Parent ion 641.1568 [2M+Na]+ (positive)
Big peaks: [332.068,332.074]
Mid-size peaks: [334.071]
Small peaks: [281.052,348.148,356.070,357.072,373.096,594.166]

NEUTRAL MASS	309.0835
FORMULA	C15H16FNO3S
INSTRUMENT	Bruker timsTOF Pro 2
COLLISION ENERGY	40 eV
CCS	240.8
